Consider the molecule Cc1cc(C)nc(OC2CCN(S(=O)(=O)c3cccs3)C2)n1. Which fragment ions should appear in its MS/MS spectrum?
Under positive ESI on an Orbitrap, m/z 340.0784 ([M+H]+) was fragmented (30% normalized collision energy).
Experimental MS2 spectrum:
WEAK | 230.0306
STRONG | 125.0705 [C6H9N2O+] 146.9565 [C4H3O2S2+] 216.0149 [C8H10NO2S2+]
